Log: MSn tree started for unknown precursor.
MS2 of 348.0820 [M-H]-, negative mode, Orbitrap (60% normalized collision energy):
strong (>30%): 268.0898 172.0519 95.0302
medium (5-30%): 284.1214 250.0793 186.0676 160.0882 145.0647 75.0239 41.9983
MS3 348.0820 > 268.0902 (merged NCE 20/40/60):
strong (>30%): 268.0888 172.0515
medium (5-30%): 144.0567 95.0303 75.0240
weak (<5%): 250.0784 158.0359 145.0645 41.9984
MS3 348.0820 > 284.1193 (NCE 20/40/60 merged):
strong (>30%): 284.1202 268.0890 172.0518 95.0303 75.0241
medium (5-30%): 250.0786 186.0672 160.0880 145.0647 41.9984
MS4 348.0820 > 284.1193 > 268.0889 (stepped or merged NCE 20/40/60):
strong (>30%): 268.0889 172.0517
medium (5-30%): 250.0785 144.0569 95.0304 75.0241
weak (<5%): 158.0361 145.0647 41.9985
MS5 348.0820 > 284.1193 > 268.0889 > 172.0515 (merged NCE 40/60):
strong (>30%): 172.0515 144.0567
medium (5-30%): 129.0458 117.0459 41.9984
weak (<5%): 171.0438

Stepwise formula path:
C16H15FN3O3S- -(CH4O2S)-> C15H11FN3O-
C16H15FN3O3S- -(O2S)-> C16H15FN3O- -(CH4)-> C15H11FN3O-
1. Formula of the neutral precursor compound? C16H16FN3O3S
2. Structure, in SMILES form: Cc1cc2c(cc1NC(=O)c1cccc(F)c1)N(C)S(=O)(=O)N2C
